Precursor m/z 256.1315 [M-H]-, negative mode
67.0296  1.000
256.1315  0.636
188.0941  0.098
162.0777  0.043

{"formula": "C12H15N7", "smiles": "Cc1nc(NCCn2cccn2)c2cnn(C)c2n1", "instrument": "Orbitrap ID-X", "collision_energy": "20% (normalized)"}
